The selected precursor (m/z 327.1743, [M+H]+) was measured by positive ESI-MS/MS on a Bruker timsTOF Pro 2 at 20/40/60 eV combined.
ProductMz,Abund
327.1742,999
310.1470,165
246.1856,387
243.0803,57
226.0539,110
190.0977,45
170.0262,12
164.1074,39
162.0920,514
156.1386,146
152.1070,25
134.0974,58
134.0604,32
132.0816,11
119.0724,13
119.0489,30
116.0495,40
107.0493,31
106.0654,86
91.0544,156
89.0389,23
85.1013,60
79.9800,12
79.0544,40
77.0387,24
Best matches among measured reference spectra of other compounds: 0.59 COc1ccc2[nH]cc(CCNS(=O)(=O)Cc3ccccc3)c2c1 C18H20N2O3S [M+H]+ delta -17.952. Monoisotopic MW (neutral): 326.1664. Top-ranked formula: C16H26N2O3S. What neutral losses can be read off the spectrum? H3N (ammonia) to 310.1470. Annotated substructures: amide; sulfonamide; benzene ring. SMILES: CCC(CC)CN(CC)C(=O)Cc1ccc(S(N)(=O)=O)cc1.
